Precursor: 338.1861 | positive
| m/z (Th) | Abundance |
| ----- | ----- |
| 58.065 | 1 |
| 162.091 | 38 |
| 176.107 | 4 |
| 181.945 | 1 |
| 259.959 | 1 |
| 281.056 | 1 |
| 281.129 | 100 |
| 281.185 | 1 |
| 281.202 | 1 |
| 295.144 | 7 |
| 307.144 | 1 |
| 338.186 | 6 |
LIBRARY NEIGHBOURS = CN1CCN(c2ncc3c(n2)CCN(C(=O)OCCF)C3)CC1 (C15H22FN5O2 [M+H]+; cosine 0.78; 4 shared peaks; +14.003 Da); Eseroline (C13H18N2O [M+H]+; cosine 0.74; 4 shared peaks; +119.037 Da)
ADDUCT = [M+H]+
NEUTRAL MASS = 337.1790
FORMULA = C20H23N3O2
PRECURSOR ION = C20H24N3O2+
FRAGMENTS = 295.144 C18H19N2O2+; 281.129 C17H17N2O2+; 176.107 C11H14NO+; 162.091 C10H12NO+
SMILES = c1ccc(NC(=O)Oc2ccc3c(c2)C2(C)CCN(C)C2N3C)cc1
NAME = Phenserine
INSTRUMENT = Orbitrap ID-X
COLLISION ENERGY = NCE 15
